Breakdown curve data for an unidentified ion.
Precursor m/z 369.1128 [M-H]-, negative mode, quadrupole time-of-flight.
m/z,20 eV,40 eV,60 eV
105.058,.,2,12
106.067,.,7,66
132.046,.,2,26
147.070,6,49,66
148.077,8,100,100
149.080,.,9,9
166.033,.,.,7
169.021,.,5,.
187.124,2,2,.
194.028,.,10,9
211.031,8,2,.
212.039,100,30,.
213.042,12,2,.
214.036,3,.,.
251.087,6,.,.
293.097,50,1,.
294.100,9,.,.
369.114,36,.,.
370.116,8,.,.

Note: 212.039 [C9H10NO3S-] is the top peak at low CE, replaced by 148.077 [C9H10NO-] once the energy is high.
Q: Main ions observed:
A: 293.097 C14H17N2O3S-; 212.039 C9H10NO3S-; 148.077 C9H10NO-; 147.070 C9H9NO-; 132.046 C8H6NO-; 106.067 C7H8N-; 105.058 C7H7N-
Q: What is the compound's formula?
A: C16H22N2O6S
Q: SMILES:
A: COCC1(C(=O)O)CCCN1S(=O)(=O)c1cc(NC(C)=O)ccc1C
Q: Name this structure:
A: 1-(5-acetamido-2-methylbenzenesulfonyl)-2-(methoxymethyl)pyrrolidine-2-carboxylic acid
